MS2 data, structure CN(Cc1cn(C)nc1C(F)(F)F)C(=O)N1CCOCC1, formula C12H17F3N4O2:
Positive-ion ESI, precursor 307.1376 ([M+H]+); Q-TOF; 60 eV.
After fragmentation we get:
Tall [30-100%]: [163.049]
Medium [5-30%]: [134.022,110.022,114.056]
Short [0-5%]: [113.052,70.030,145.058,116.031]
